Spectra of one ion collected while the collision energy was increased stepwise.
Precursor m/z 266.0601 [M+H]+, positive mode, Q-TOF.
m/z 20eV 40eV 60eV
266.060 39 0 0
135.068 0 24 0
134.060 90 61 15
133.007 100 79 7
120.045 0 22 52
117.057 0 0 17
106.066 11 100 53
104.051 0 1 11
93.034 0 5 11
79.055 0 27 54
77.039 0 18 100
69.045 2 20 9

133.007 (C3H5N2O2S+) dominates at low energy and 77.039 (C6H5+) at high energy.
Which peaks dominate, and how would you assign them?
135.068 C8H9NO+, 134.060 C8H8NO+, 133.007 C3H5N2O2S+, 120.045 C7H6NO+, 117.057 C8H7N+, 106.066 C7H8N+, 104.051 C7H6N+, 93.034 C6H5O+
Neutral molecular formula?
C11H11N3O3S
Give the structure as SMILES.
O=S(=O)(c1cn[nH]c1)N1CCOc2ccccc21
